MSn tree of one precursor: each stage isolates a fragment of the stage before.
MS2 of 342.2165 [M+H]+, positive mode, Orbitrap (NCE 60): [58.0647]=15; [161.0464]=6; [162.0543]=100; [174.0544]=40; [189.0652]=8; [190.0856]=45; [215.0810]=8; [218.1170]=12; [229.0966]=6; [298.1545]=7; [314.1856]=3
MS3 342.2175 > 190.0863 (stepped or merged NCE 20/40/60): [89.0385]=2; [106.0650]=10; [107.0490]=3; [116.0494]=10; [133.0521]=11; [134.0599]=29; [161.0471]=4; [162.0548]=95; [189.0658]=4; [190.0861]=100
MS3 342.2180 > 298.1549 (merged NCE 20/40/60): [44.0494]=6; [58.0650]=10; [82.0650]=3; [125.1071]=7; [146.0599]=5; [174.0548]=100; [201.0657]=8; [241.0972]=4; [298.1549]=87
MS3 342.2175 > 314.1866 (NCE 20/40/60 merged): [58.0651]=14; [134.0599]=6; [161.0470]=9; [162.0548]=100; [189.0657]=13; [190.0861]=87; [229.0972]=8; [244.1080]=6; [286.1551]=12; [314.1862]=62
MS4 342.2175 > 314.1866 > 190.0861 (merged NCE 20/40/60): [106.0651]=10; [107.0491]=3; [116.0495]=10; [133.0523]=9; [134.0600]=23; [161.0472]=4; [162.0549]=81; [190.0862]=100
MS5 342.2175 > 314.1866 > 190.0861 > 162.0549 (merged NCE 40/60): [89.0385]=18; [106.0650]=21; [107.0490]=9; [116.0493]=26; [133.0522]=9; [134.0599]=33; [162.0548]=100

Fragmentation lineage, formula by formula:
C20H28N3O2+ -(C9H16N2)-> C11H12NO2+
C20H28N3O2+ -(C3H8)-> C17H20N3O2+
C20H28N3O2+ -(C2H4)-> C18H24N3O2+ -(C7H12N2)-> C11H12NO2+ -(C2H4)-> C9H8NO2+
FORMULA: C20H27N3O2
SMILES: C1C2CN(c3ccnc4cc(OCC)c(OCC)cc34)CC2CN1C
